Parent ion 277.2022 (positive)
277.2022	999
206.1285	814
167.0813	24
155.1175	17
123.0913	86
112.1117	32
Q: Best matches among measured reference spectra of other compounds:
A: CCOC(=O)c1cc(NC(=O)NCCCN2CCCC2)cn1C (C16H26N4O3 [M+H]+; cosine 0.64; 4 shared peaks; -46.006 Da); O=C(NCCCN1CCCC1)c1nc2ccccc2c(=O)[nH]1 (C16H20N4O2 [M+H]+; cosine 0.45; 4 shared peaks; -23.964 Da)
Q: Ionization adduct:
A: [M+H]+
Q: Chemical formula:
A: C15H24N4O
Q: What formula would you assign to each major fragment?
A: 206.1285 C11H16N3O+, 123.0913 C7H11N2+, 112.1117 C7H14N+
Q: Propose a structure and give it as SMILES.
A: CC(CNC(=O)c1ncc2n1CCCC2)N1CCCC1
Q: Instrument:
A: Orbitrap ID-X
Q: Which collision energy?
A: NCE 20
